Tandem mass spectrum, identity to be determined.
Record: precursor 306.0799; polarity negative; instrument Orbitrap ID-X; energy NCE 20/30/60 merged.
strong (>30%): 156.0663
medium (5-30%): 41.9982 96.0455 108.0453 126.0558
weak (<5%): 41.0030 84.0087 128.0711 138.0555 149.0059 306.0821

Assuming [M-H]-, subtracting the adduct gives 306.0799 + 1.0073 = 307.0872 Da for the neutral.
Elemental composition C15H17NO4S (-2.1 ppm, RDBE 8), picked from 22 formulas within 5 ppm.
Interpretation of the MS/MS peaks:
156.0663 C7H10NO3-, loss of C8H6OS
126.0558 C6H8NO2-, loss of C9H8O2S
108.0453 C6H6NO-, loss of C9H10O3S
96.0455 C5H6NO-, loss of C10H10O3S
41.9982 CNO-, loss of C14H16O3S; cyanate
Substructure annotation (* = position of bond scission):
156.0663 *C(O)CNC(=O)C1CCOC1
126.0558 *CNC(=O)C1CCOC1
Pretty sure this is N-{2-hydroxy-2-[5-(thiophen-2-yl)furan-2-yl]ethyl}oxolane-3-carboxamide, C15H17NO4S, SMILES O=C(NCC(O)c1ccc(-c2cccs2)o1)C1CCOC1.
A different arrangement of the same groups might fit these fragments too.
